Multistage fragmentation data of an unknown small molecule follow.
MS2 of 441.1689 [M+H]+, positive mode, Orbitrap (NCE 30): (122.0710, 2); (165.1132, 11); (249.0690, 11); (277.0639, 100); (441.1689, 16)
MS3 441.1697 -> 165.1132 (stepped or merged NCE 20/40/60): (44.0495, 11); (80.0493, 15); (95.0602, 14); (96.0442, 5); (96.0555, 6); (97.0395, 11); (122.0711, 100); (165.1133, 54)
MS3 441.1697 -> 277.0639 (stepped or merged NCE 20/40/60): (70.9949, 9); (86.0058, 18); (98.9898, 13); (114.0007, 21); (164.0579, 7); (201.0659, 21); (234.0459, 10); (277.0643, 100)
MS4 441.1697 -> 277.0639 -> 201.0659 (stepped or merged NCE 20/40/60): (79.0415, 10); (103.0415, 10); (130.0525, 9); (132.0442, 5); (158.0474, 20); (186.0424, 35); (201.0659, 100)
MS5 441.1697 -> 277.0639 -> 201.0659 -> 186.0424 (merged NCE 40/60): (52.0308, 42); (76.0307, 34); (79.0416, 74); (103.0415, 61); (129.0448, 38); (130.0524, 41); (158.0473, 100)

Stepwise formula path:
C21H25N6O3S+ -(C13H12N2O3S)-> C8H13N4+
C21H25N6O3S+ -(C8H12N4)-> C13H13N2O3S+
Q: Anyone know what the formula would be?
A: C21H24N6O3S
Q: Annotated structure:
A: COc1ccc(OC)c(Nc2nc(CC(=O)N3CCN(c4ncccn4)CC3)cs2)c1
